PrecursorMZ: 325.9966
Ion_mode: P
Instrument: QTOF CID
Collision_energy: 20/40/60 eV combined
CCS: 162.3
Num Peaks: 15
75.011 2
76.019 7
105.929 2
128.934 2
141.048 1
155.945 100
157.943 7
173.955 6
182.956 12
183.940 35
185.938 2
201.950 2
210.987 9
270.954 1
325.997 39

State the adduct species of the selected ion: [M+H]+. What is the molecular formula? C12H12BrN3OS. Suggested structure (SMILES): CCN(C(=O)c1ccc(Br)cn1)c1nc(C)cs1.
